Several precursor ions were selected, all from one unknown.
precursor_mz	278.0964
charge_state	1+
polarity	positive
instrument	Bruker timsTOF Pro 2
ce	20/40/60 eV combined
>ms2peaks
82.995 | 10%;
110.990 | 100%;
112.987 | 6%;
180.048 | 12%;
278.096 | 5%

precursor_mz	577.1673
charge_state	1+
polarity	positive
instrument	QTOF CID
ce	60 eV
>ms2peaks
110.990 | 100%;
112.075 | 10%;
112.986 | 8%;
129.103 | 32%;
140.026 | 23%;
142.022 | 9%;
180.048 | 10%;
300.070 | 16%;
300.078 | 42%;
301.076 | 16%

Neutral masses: 277.0891 from 278.0964 as [M+H]+; 277.0890 from 577.1673 as [2M+Na]+.
{"formula": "C13H15N3O2S", "fragments": "from the [2M+Na]+ precursor, 180.048 C9H10NOS+; 110.990 C5H3OS+", "smiles": "CCc1nc(C2CCCN2C(=O)c2ccsc2)no1", "name": "5-ethyl-3-[1-(thiophene-3-carbonyl)pyrrolidin-2-yl]-1,2,4-oxadiazole"}
